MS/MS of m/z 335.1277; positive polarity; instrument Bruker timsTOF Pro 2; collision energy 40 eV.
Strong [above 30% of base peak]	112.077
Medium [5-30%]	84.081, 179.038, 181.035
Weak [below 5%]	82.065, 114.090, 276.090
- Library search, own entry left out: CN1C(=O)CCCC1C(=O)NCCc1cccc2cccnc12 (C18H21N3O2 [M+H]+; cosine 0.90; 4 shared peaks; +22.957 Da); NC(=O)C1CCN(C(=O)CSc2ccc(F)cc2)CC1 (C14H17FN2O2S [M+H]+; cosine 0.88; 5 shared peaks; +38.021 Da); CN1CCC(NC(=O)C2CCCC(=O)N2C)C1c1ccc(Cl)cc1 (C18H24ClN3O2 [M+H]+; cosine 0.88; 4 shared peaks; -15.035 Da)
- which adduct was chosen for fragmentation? [M+H]+
- Candidate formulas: C16H19ClN4O2 (+2.3 ppm), C8H23ClN6O4S (+4.3 ppm), C9H13F3N10O (-6.5 ppm), C21H19ClN2 (-9.7 ppm), C10H18N6O7 (-9.8 ppm); 76 CHNOPSFCl formulas within 10 ppm
- State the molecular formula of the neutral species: C16H19ClN4O2
- Candidate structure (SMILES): CN1C(=O)CCCC1C(=O)NCc1nc2cccc(Cl)c2n1C
